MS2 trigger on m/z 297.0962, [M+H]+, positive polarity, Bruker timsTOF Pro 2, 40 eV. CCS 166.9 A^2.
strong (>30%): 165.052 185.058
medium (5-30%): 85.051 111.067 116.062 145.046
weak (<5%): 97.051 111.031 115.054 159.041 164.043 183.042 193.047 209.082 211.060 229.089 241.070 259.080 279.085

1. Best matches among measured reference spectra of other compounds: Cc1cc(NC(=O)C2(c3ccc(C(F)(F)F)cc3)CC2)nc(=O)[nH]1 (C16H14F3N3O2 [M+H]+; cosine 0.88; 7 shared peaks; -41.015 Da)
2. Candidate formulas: C13H11F3N4O (+1.4 ppm), C10H13ClN8O (-3.9 ppm), C10H12N6O5 (+6.8 ppm), C15H14F2O4 (+9.8 ppm); 44 CHNOPSFCl formulas within 10 ppm
3. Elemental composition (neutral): C13H11F3N4O
4. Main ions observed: 185.058 C10H8F3+; 165.052 C10H7F2+; 111.067 C4H7N4+; 111.031 C3H3N4O+; 85.051 C2H5N4+
5. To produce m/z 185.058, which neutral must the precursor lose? C3H4N4O
6. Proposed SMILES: O=C(Nc1nnc[nH]1)C1(c2cccc(C(F)(F)F)c2)CC1
